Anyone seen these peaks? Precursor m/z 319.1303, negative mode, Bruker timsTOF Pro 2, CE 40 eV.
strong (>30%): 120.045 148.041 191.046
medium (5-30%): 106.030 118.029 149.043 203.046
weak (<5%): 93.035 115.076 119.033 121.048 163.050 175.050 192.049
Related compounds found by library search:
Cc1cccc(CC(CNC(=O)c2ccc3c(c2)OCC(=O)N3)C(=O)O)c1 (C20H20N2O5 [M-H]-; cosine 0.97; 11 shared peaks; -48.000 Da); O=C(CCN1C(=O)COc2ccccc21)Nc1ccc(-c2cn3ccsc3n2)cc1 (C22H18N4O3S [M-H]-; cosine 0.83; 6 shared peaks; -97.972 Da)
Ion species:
[M-H]-
Which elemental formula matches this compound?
C16H20N2O5
Major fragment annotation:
191.046 C9H7N2O3-; 148.041 C8H6NO2-; 120.045 C7H6NO-
Groups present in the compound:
carboxylic acid; amide; lactam; benzene ring
Structure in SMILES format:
C(CC)(CC)(CNC(=O)c1ccc2c(c1)OCC(=O)N2)C(=O)O
